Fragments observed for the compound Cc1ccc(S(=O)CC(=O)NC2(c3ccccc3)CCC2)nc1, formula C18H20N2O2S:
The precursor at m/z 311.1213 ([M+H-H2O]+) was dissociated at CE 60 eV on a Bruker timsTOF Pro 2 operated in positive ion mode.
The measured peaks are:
dominant (>30%): 130.066 | intermediate (5-30%): 143.073; 141.070; 141.056; 118.077; 117.070; 115.054; 105.069; 103.054; 92.050; 91.055
Ion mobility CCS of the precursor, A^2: 169.2
